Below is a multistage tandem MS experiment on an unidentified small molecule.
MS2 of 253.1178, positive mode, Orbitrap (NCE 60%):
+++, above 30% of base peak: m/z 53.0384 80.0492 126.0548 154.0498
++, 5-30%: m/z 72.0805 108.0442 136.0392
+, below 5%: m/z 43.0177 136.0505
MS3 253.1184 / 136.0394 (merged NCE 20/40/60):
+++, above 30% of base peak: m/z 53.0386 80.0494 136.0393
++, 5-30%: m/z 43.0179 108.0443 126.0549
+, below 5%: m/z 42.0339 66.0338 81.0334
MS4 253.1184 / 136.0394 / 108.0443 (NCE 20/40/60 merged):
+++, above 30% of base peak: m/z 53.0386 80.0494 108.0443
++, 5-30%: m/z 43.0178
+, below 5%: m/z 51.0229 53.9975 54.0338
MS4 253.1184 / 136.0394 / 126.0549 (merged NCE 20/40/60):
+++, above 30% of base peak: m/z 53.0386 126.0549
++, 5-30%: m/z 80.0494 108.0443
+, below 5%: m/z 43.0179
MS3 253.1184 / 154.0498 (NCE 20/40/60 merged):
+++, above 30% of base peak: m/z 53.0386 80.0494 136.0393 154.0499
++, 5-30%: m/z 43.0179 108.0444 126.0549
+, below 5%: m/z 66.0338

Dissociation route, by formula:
C12H17N2O4+, minus C5H11NO2 gives C7H6NO2+, minus CO gives C6H6NO+
Which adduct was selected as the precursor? [M+H]+
Which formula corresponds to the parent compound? C12H16N2O4
Structure, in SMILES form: CCCN(CC(=O)O)C(=O)c1ccc(C)[nH]c1=O
